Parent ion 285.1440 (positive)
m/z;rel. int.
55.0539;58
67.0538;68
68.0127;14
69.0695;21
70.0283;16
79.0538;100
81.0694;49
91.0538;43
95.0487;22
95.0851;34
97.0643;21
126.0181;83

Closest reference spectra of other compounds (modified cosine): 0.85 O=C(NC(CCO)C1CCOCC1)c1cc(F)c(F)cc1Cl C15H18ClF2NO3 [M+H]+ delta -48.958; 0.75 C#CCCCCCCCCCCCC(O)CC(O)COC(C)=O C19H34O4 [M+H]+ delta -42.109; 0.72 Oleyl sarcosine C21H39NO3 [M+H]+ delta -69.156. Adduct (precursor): [M+H]+. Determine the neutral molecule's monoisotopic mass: 284.1372. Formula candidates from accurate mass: C16H25ClS (+0.6 ppm), C8H21ClN6O3 (+1.3 ppm), C13H20N2O5 (-1.8 ppm), C12H26FO2PS (-2.8 ppm), C14H24N2S2 (-4.8 ppm); 11 CHNOPSFCl formulas within 5 ppm. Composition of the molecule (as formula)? C13H20N2O5. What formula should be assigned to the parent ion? C13H21N2O5+. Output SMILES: COc1cc(C(=O)NC(CCO)C2CCOCC2)on1. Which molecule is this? N-[3-hydroxy-1-(oxan-4-yl)propyl]-3-methoxy-1,2-oxazole-5-carboxamide. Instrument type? Orbitrap ID-X. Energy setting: NCE 60.
